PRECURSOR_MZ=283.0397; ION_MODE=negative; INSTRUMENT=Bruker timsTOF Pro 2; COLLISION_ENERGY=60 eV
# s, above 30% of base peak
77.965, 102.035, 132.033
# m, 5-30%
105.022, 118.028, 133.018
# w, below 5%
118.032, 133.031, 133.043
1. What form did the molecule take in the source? [M-H]-
2. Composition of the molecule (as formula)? C11H12N2O5S
3. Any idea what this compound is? (2S)-2-(4-cyano-2-methoxybenzenesulfonamido)propanoic acid
4. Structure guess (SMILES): COc1cc(C#N)ccc1S(=O)(=O)NC(C)C(=O)O
